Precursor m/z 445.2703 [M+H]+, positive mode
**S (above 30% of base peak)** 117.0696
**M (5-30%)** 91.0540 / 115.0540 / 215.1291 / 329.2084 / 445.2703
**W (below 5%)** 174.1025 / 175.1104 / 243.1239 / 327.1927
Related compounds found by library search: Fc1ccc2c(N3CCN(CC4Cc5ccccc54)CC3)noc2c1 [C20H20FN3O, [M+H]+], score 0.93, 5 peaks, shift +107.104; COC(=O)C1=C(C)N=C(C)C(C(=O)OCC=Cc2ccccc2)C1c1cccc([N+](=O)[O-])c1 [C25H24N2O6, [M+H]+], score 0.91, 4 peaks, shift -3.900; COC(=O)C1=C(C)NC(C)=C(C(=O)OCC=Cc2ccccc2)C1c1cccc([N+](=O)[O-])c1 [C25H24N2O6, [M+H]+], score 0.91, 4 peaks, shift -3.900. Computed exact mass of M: 444.2638. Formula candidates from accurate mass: C16H38FN6O5P (+1.1 ppm), C26H32N6O (-1.7 ppm), C21H40F3O4P (+3.1 ppm); 46 CHNOPSFCl formulas within 5 ppm. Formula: C26H32N6O. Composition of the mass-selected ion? C26H33N6O+. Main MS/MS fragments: 329.2084 C17H25N6O+; 215.1291 C12H15N4+; 117.0696 C9H9+; 115.0540 C9H7+; 91.0540 C7H7+. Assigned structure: Cc1cc(C)nc(-n2nc(C)c(CC(=O)N3CCN(CC=Cc4ccccc4)CC3)c2C)n1. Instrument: Orbitrap ID-X. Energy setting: merged NCE 20/30/60.
